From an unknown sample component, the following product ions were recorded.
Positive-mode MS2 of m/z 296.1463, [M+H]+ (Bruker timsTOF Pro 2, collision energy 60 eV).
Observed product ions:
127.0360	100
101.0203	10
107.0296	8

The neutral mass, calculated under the [M+H]+ assumption, is 296.1463 - 1.0073 = 295.1390 Da.
Filtering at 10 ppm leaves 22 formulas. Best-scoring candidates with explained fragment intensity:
C9H19F2N7S -0.2 ppm, 93%
C11H25N3O2S2 +0.7 ppm, 93%
C11H17N7O3 -0.9 ppm, 93%
C16H19F2NO2 +2.2 ppm, 100%
C10H21N3O7 +3.6 ppm, 93%
Checked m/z 107.0296 again - fits C7H4F+ under C16H19F2NO2, nothing fits under C11H17N7O3.
The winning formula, C16H19F2NO2, shows a +2.2 ppm deviation and RDBE 7.
Sub-formulas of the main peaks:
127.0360 C7H5F2+, loss of C9H15NO2
107.0296 C7H4F+, loss of C9H16FNO2
These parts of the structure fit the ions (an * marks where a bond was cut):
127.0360 *Cc1ccc(F)cc1F
It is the C16H19F2NO2 compound drawn as O=C(O)C1CC2CCCCC2N1Cc1ccc(F)cc1F.
